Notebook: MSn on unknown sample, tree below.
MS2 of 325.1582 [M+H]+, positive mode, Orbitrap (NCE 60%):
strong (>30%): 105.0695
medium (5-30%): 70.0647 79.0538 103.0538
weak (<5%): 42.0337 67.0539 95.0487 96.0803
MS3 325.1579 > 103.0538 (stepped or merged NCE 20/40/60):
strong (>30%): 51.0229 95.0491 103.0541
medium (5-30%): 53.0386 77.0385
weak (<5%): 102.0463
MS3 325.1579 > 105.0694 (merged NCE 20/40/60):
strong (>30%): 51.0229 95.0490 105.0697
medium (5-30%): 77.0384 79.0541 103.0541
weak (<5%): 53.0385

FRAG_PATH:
C16H25N2O3S+ -(C8H18N2O3S)-> C8H7+
C16H25N2O3S+ -(C8H16N2O3S)-> C8H9+
Formula	C16H24N2O3S
Smiles	c1cccc(CCS(=O)(=O)NC2CN(C3CCOCC3)C2)c1
